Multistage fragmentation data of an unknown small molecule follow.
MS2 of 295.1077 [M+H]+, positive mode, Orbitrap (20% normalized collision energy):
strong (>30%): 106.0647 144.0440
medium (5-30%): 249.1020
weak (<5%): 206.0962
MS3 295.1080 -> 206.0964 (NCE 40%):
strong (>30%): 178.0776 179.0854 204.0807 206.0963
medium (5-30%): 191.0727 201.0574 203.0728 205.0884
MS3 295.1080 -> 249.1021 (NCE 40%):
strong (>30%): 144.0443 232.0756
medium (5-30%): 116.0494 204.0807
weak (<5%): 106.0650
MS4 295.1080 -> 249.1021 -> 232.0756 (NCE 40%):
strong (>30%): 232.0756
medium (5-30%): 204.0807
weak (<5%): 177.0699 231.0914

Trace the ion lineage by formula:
C17H15N2O3+ -(CH2O2)-> C16H13N2O+ -(H3N)-> C16H10NO+
Deduce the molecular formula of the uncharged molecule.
C17H14N2O3
Connectivity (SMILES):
O=C(NC(C(=O)O)c1ccccc1)c1cc2ccccc2[nH]1
